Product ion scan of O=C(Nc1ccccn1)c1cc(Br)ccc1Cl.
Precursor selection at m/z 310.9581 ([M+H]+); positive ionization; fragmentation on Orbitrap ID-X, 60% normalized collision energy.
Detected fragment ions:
tall [30-100%] at m/z 96.044, 216.906.
medium [5-30%] at m/z 51.023, 78.033, 128.002.
short [0-5%] at m/z 206.921, 292.948.
